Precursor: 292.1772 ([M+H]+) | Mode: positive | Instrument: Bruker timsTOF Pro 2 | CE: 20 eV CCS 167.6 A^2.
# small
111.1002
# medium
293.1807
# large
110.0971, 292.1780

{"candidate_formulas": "C14H21N5O2 (+1.4 ppm), C9H21F4N5O (+5.8 ppm), C13H25NO6 (+6.0 ppm); 9 CHNOPSFCl formulas within 10 ppm", "formula": "C14H21N5O2", "smiles": "CNC(=O)Cn1cc(NC(=O)C23CCCN2CCC3)cn1"}
